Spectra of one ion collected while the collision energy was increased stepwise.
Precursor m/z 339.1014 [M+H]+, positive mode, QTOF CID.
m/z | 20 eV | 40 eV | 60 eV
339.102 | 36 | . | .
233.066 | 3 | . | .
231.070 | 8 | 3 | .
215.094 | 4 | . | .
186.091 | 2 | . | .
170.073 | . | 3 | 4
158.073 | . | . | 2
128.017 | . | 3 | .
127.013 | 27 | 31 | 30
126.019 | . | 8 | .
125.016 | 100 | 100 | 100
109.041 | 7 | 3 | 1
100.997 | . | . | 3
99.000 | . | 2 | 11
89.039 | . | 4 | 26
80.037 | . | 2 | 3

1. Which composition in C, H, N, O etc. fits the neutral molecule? C18H15ClN4O
2. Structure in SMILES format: O=C(Nc1ccccc1NCc1ccc(Cl)cc1)c1ccnnc1
3. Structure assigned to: N-(2-{[(4-chlorophenyl)methyl]amino}phenyl)pyridazine-4-carboxamide
